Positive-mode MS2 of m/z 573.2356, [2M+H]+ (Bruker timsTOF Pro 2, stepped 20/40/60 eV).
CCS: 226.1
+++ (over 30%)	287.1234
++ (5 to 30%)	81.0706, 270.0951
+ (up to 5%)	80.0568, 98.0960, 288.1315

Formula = C13H19FN2O2S
Fragments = 81.0706 C6H9+
Smiles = C(N)C1CCCC1NS(=O)(=O)c1cccc(F)c1C
